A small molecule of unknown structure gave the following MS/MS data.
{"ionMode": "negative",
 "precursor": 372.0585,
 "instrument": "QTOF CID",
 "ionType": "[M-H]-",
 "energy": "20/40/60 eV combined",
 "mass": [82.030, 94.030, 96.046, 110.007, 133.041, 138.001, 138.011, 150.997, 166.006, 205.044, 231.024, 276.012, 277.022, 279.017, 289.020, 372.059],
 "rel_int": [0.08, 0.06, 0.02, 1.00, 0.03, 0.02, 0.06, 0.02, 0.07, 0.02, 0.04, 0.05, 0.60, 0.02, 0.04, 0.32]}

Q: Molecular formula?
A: C18H16ClN3O2S
Q: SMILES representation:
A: Cc1cc(CSc2ncccc2C(=O)NCc2cccc(Cl)c2)no1
